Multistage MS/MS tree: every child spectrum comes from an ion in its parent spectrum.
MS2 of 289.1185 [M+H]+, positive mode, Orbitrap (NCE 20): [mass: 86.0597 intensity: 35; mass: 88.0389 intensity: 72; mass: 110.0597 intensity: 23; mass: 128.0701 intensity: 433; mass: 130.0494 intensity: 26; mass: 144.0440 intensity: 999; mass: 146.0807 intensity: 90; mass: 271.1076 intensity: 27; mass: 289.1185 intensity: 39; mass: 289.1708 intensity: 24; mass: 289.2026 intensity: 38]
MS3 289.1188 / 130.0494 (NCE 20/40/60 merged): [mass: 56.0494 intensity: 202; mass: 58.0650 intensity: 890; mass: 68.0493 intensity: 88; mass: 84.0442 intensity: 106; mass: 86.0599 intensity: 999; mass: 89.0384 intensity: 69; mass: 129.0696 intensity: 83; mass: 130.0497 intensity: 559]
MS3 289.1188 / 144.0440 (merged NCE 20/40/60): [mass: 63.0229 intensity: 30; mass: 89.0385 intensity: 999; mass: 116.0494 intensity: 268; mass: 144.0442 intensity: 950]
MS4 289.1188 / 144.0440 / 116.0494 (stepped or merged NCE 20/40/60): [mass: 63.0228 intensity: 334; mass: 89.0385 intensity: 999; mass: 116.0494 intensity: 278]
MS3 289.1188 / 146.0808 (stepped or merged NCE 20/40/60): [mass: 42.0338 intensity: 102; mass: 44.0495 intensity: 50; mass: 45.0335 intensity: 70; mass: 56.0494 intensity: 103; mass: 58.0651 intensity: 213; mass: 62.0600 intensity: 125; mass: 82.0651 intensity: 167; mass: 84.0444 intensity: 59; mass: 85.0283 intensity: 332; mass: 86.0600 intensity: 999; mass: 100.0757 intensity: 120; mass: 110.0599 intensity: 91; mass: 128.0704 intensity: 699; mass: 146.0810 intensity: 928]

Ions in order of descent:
C15H17N2O4+, minus C10H9NO gives C5H8NO3+
C15H17N2O4+, minus C6H11NO3 gives C9H6NO+, minus CO gives C8H6N+
C15H17N2O4+, minus C9H5NO gives C6H12NO3+
Which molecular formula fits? C15H16N2O4. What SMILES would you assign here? C1COC(CC(=O)O)CN1C(=O)c1cc2ccccc2[nH]1.
